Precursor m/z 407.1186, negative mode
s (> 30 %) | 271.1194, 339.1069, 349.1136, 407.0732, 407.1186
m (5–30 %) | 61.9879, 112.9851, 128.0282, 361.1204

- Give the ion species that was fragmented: [M+Cl]-
- Mass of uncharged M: 372.1508
- Candidate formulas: C13H21FN8O2S (-0.1 ppm), C13H27ClFN4O3P (-0.4 ppm), C15H24F4N2O2S (-0.7 ppm), C12H22F6N2O4 (+2.2 ppm), C20H24N2O3S (-4.2 ppm); 47 CHNOPSFCl formulas within 5 ppm
- Assigned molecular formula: C20H24N2O3S
- Does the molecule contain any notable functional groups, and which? sulfone; urea; benzene ring
- Resolved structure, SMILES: C(C)(CCc1ccccc1)NC(=O)N1CCS(=O)(=O)c2ccccc2C1
- Instrument: Orbitrap ID-X
- CE: NCE 15%
